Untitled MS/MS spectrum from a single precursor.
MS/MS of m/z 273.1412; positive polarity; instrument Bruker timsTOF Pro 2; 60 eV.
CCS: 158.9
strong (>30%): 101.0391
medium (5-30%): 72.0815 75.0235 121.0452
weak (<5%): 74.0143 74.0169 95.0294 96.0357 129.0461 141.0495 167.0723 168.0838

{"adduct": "[M+H]+", "formula": "C13H18F2N2O2", "smiles": "CC(C)(O)CNC(=O)NCCc1cc(F)ccc1F"}
